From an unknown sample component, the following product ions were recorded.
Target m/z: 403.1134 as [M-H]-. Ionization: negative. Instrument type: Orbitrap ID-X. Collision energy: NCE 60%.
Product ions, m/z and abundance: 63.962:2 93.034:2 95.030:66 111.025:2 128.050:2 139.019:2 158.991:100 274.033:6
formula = C20H21FN2O4S
smiles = COCCCNC(=O)Cn1cc(S(=O)(=O)c2ccc(F)cc2)c2ccccc21
